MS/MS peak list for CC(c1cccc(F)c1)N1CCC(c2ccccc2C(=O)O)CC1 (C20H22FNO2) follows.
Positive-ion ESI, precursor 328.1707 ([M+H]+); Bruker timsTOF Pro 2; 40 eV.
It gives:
123.0612 [100%]
143.0862 [51%]
103.0548 [51%]
117.0704 [21%]
206.1181 [14%]
170.0974 [10%]
128.0626 [8%]
77.0394 [8%]
CCS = 176.1
